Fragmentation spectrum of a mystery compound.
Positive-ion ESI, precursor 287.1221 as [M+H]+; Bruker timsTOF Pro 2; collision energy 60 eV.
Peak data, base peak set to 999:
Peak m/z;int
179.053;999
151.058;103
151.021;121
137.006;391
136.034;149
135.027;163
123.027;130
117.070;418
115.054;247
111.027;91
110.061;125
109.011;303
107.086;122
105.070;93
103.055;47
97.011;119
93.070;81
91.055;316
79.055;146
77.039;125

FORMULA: C16H18N2OS
SMILES: Cc1cnccc1NC(=O)c1cc2c(s1)CCC(C)C2
